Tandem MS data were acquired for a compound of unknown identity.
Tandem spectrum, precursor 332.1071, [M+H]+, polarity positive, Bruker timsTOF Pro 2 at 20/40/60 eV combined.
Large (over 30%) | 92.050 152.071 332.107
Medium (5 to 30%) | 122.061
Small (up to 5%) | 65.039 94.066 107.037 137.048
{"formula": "C16H17N3O3S", "smiles": "CCc1cc2c(=O)n(Cc3nccc(OC)c3OC)cnc2s1", "name": "3-[(3,4-dimethoxypyridin-2-yl)methyl]-6-ethyl-3H,4H-thieno[2,3-d]pyrimidin-4-one"}
